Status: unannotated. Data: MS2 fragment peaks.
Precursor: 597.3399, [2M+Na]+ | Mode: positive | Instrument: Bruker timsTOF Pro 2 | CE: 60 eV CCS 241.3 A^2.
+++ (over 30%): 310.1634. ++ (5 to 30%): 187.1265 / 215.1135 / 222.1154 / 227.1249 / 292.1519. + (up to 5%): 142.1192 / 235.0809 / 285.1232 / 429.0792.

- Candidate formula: C15H21N5O
- 2D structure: CCC(C)NC(=O)c1ccccc1NCc1nncn1C
